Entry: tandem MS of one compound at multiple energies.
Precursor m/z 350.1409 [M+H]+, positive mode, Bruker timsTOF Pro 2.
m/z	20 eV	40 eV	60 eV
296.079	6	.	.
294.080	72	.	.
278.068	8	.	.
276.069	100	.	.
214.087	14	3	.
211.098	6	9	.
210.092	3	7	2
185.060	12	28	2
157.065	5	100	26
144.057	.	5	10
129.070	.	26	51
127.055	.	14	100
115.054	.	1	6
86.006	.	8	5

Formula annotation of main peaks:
185.060 C12H9O2+; 157.065 C11H9O+; 144.057 C10H8O+; 129.070 C10H9+; 127.055 C10H7+
Empirical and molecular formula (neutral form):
C18H23NO4S
Please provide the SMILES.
CC(C)(C)S(=O)(=O)CCNC(=O)COc1ccc2ccccc2c1
